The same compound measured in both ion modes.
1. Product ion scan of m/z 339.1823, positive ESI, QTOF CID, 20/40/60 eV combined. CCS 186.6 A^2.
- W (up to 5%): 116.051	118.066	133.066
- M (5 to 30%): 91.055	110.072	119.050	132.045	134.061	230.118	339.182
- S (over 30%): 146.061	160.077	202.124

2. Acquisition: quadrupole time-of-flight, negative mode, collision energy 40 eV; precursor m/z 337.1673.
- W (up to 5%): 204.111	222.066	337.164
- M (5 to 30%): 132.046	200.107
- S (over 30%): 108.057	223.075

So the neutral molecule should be 338.1750 from 339.1823 as [M+H]+, 338.1746 from 337.1673 as [M-H]-.
Formula: C19H22N4O2
Fragments: from the [M+H]+ precursor, 230.118 C14H16NO2+; 202.124 C13H16NO+; 160.077 C10H10NO+; 146.061 C9H8NO+; 110.072 C5H8N3+
Smiles: Cc1nnccc1NC(=O)C(CC(C)C)N1Cc2ccccc2C1=O
